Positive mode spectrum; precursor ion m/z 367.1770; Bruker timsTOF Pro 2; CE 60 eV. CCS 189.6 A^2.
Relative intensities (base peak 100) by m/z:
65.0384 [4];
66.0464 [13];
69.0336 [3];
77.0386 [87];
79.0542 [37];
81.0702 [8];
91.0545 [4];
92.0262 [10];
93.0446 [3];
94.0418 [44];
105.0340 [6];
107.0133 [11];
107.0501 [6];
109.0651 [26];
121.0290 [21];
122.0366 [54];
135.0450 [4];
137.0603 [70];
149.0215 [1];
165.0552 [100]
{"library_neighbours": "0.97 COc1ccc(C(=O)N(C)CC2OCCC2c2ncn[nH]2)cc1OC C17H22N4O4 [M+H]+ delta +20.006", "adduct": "[M+H]+", "formula": "C20H22N4O3", "smiles": "COc1ccc(C(=O)N2CCC(c3nnc4ccccn34)CC2)cc1OC"}
